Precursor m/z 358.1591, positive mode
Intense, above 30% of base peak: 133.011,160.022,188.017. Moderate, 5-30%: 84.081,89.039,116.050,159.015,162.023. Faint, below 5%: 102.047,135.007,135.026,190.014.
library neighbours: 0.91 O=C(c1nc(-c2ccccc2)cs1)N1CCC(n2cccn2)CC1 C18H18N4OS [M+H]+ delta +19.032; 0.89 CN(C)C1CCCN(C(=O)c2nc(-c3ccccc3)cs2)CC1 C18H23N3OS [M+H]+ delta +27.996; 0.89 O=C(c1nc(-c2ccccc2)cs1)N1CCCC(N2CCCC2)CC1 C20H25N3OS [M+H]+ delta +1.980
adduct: [M+H]+
neutral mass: 357.1511
candidate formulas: C19H20F5N (+0.7 ppm), C19H23N3O2S (+2.0 ppm), C13H25F2N3O4S (-4.4 ppm), C13H28NO8P (-9.6 ppm); 67 CHNOPSFCl formulas within 10 ppm
formula: C19H23N3O2S
smiles: CC(C)N1C(=O)CN(C(=O)c2nc(-c3ccccc3)cs2)CC1(C)C
instrument: Bruker timsTOF Pro 2
collision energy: 60 eV
ccs: 187.4
